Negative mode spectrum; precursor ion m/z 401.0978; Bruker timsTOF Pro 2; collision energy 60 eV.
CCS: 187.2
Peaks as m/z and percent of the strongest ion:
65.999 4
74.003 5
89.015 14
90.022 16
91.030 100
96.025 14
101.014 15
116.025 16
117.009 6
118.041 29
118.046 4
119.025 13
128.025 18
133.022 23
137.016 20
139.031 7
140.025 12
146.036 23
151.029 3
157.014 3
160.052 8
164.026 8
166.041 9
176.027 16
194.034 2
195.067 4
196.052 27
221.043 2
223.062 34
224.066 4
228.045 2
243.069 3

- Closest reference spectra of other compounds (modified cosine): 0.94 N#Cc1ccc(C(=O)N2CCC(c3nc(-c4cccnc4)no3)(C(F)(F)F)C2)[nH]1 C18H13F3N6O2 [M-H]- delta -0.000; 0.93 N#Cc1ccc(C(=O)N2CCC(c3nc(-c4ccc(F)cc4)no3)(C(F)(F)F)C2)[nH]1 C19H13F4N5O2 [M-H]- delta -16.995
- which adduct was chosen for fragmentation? [M-H]-
- Neutral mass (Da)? 402.1052
- Possible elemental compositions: C18H13F3N6O2 (-0.3 ppm), C13H14ClF3N10 (+1.8 ppm), C19H14N8OS (+9.8 ppm), C16H21F2N4O2PS (-10.0 ppm); 203 CHNOPSFCl formulas within 10 ppm
- Assigned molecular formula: C18H13F3N6O2
- Substructure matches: amide, nitrile, pyridine, pyrrolidine, trifluoromethyl
- Give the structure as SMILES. N#Cc1ccc(C(=O)N2CCC(c3nc(-c4ccccn4)no3)(C(F)(F)F)C2)[nH]1
